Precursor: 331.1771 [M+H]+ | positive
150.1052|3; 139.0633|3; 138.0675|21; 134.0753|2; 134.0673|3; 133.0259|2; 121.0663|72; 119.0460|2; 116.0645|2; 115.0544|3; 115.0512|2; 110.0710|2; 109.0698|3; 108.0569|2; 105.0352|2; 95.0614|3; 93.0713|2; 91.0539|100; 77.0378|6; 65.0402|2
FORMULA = C17H22N4O3
PRECURSOR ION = C17H23N4O3+
RDBE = 9
SMILES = O=C(Nc1cc(C)n(C)n1)C(=O)NC(C)(C)c1ccccc1OC
INSTRUMENT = Bruker timsTOF Pro 2
COLLISION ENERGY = 60 eV
CCS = 256.7
